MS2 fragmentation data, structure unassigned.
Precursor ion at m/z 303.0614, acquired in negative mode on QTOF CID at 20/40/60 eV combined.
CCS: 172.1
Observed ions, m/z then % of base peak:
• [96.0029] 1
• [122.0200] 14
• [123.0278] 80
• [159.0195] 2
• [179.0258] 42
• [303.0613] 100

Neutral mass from [M-H]-: 303.0614 + 1.0073 = 304.0687 Da.
Within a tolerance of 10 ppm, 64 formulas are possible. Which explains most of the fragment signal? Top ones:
C8H13FN8S2 -0.6 ppm, 100%
C10H16F4N2S2 -1.4 ppm, 100%
C15H13FN2O2S +1.6 ppm, 100%
Both C15H13FN2O2S and C8H13FN8S2 annotate the same product ions, yet the formula is C15H13FN2O2S (+1.6 ppm, RDBE 10).
Candidate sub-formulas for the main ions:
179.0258 C8H4FN2O2-, loss of C7H8S
123.0278 C7H7S-, loss of C8H5FN2O2
122.0200 C7H6S-, loss of C8H6FN2O2
Hence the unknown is NC(=O)c1cc(NC(=O)c2sccc2C2CC2)ccc1F, corresponding to C15H13FN2O2S.
